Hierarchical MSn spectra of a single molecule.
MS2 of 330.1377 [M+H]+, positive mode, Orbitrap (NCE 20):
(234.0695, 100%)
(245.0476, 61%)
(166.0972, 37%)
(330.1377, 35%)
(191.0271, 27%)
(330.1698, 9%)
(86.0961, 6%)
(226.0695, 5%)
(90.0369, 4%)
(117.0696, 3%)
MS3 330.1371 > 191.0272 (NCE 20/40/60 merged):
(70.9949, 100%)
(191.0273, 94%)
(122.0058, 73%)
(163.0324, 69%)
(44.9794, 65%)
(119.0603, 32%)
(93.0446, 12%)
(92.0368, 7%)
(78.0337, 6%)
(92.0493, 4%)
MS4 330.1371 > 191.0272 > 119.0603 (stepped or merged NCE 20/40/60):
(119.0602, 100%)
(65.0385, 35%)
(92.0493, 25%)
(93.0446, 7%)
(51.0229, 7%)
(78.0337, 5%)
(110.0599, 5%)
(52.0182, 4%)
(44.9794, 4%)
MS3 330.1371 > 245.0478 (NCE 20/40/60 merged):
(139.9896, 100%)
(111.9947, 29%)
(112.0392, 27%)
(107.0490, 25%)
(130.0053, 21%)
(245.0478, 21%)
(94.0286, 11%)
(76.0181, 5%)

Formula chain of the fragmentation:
C16H20N5OS+ -(C7H13N3)-> C9H7N2OS+ -(C2OS)-> C7H7N2+
C16H20N5OS+ -(C5H11N)-> C11H9N4OS+
formula: C16H19N5OS
smiles: c1cccn1-c1nc(C(=O)NCCn2nc(C)cc2C)c(C)s1
